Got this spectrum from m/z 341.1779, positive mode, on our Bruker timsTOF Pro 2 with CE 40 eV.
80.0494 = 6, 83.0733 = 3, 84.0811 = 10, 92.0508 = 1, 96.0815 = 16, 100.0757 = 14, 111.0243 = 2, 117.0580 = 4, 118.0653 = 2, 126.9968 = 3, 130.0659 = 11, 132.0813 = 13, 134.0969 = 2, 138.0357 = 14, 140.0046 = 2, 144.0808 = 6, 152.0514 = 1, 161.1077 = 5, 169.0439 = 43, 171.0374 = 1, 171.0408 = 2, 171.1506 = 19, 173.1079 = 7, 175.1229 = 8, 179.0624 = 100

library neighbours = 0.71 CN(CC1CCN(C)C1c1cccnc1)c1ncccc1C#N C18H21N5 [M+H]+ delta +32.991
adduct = [M+H]+
formula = C19H21FN4O
rdbe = 11
groups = tertiary amine; benzene ring; pyridine; pyrrolidine; aryl fluoride
smiles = CN(CC1CCN(C)C1c1cccnc1)c1nc2cc(F)ccc2o1
